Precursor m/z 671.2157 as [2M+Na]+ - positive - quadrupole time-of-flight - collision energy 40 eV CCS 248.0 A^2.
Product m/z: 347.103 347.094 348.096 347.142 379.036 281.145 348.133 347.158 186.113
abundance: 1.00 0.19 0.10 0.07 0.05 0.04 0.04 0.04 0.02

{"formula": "C15H20N2O4S", "name": "N-(1-acetylpiperidin-4-yl)-2,3-dihydro-1-benzofuran-5-sulfonamide", "smiles": "C1CC(NS(=O)(=O)c2ccc3c(c2)CCO3)CCN1C(C)=O"}
